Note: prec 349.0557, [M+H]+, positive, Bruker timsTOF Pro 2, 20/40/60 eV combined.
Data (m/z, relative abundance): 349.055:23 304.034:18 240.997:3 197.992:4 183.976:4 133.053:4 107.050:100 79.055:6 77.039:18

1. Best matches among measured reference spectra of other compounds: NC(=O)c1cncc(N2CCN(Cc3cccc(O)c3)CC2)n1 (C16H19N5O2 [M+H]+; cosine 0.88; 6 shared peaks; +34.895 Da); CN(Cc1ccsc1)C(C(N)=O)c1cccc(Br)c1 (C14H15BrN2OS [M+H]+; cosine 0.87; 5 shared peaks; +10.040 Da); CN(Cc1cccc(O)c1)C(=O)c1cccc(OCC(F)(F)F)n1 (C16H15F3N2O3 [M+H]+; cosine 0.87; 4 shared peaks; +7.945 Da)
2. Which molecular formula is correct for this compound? C16H17BrN2O2
3. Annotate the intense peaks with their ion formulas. 304.034 C15H15BrNO+; 197.992 C8H9BrN+; 183.976 C7H7BrN+; 133.053 C8H7NO+; 107.050 C7H7O+; 79.055 C6H7+; 77.039 C6H5+
4. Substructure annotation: amide, phenol, tertiary amine, benzene ring, aryl bromide
5. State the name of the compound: 2-(3-bromophenyl)-2-{[(3-hydroxyphenyl)methyl](methyl)amino}acetamide
6. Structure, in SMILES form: CN(Cc1cccc(O)c1)C(C(N)=O)c1cccc(Br)c1
